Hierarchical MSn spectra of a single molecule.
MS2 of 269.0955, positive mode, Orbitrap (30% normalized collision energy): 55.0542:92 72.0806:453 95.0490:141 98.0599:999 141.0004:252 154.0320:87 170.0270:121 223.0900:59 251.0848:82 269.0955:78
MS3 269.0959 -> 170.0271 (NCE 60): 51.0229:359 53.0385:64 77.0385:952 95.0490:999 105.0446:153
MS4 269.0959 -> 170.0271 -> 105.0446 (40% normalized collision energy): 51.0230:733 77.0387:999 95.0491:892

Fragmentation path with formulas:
C12H17N2O3S+ -(C5H9NO)-> C7H8NO2S+
What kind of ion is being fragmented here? [M+H]+. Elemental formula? C12H16N2O3S. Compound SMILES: O=C(CNS(=O)(=O)c1ccccc1)N1CCCC1.
